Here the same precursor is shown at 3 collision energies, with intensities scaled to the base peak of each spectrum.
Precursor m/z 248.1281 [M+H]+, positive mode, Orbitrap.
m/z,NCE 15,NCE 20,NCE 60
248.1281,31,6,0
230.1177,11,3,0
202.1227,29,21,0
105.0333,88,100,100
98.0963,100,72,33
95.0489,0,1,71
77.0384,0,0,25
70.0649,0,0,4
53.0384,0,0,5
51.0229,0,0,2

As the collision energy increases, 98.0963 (C6H12N+) gives way to 105.0333 (C7H5O+) as the dominant ion.
- Which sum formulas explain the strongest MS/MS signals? 230.1177 C14H16NO2+, 202.1227 C13H16NO+, 105.0333 C7H5O+, 98.0963 C6H12N+, 95.0489 C6H7O+, 77.0384 C6H5+
- Formula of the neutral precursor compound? C14H17NO3
- What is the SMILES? CC1(C(=O)O)CCCCN1C(=O)c1ccccc1
